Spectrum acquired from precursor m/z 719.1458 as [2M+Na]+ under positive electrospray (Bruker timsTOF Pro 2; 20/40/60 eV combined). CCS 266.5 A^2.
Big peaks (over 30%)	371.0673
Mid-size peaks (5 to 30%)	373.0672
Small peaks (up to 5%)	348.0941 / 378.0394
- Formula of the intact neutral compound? C16H16N2O5S
